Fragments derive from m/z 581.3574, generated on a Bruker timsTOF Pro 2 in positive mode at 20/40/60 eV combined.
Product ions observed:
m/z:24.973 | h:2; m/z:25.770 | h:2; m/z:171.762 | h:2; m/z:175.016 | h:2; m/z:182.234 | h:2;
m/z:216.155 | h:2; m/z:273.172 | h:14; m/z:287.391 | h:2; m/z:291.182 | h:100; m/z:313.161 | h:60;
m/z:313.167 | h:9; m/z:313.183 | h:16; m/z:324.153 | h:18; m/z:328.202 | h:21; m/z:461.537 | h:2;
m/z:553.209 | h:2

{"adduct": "[2M+H]+", "neutral_mass": "290.1743", "formula": "C15H22N4O2", "fragments": "291.182 C15H23N4O2+, 273.172 C15H21N4O+", "smiles": "Cn1nc(CNC(=O)C23CNCC2COC3)cc1C1CC1"}
